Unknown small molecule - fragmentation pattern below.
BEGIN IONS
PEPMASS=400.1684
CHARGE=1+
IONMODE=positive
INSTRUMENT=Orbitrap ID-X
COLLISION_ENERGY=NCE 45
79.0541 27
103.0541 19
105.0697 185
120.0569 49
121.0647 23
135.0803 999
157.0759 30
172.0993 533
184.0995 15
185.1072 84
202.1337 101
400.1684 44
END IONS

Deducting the [M+H]+ adduct from the precursor gives 400.1684 - 1.0073 = 399.1611 Da.
Of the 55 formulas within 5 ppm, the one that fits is C21H25N3O3S (-1.4 ppm, RDBE 11).
Fragment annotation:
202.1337 C12H16N3+, loss of C9H10O3S
185.1072 C12H13N2+, loss of C9H13NO3S
172.0993 C11H12N2+, loss of C10H14NO3S
135.0803 C9H11O+, loss of C12H15N3O2S
120.0569 C8H8O+, loss of C13H18N3O2S
105.0697 C8H9+, loss of C13H17N3O3S
The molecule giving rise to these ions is COc1ccc(CCS(=O)(=O)NCCc2ccc(-c3ccnn3C)cc2)cc1 (C21H25N3O3S).
